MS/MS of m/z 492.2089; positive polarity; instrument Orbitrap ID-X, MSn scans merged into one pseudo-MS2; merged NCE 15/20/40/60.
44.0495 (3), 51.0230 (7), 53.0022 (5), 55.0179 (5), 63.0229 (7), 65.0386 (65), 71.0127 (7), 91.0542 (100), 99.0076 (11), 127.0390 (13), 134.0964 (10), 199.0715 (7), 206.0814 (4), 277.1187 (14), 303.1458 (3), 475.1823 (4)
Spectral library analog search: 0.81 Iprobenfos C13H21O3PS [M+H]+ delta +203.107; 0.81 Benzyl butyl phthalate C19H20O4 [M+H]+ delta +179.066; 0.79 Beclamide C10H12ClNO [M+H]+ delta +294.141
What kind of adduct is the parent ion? [M+H]+
Neutral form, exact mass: 491.2016
Formula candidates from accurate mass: C22H29N5O8 (0.0 ppm), C15H32ClF6N7S (-3.3 ppm), C22H32ClF2N3O5 (+3.6 ppm); 125 CHNOPSFCl formulas within 5 ppm
Provide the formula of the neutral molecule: C22H29N5O8
Determine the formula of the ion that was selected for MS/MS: C22H30N5O8+
Suggested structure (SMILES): CCOC(=O)C=CC(=O)N(CC(N)=O)NC(=O)C(C)NC(=O)C(C)NC(=O)OCc1ccccc1
